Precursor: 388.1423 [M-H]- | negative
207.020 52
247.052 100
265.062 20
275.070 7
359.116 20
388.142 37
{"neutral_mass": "389.1499", "candidate_formulas": "C16H22F3N5OS (-0.4 ppm), C15H25Cl2N7O (-0.5 ppm), C10H21F6N5O4 (-0.5 ppm), C16H28ClF3NO2P (-0.6 ppm), C18H20FN5O4 (-0.9 ppm); 53 CHNOPSFCl formulas within 5 ppm", "formula": "C18H20FN5O4", "fragments": "359.116 C17H16FN4O4-; 207.020 C12H3N2O2-", "class": "Naphthyridines", "groups": "carboxylic acid; primary amine; pyridine; aryl fluoride", "name": "Gemifloxacin", "smiles": "C(=O)(O)c1cn(C2CC2)c2nc(N3CC(=NOC)C(CN)C3)c(F)cc2c1=O", "instrument": "Orbitrap ID-X", "collision_energy": "NCE 20%"}
